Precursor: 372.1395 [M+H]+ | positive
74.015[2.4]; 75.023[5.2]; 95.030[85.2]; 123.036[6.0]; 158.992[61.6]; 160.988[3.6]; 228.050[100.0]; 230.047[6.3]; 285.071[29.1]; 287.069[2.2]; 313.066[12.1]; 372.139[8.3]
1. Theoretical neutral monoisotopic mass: 371.1315
2. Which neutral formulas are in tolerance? C14H16F3N7O2 (+1.3 ppm), C16H22FN3O4S (+1.9 ppm), C17H15F2N7O (+4.3 ppm); 93 CHNOPSFCl formulas within 10 ppm
3. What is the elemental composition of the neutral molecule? C16H22FN3O4S
4. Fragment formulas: 228.050 C10H11FNO2S+; 158.992 C6H4FO2S+; 95.030 C6H4F+
5. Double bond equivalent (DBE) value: 7
6. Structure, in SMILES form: CCN(C)C(=O)CNC(=O)C1CCCN1S(=O)(=O)c1ccc(F)cc1
7. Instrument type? Bruker timsTOF Pro 2
8. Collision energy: 20/40/60 eV combined
9. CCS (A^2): 183.6
